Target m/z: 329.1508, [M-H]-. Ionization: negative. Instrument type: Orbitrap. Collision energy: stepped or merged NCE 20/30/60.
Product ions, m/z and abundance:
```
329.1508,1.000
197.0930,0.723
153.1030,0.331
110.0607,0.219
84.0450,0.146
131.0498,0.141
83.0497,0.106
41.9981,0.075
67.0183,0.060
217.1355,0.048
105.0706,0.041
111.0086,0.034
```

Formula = C18H22N2O4
Smiles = Cc1ccc(CC(=O)N2CCN(C(=O)C3CC3C(=O)O)CC2)cc1
